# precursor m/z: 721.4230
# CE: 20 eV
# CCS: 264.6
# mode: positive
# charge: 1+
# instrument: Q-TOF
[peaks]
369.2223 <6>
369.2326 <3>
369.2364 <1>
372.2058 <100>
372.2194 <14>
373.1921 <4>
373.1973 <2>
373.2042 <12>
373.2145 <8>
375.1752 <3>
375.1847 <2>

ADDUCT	[2M+Na]+
NEUTRAL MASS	349.2166
FORMULA	C19H28FN3O2
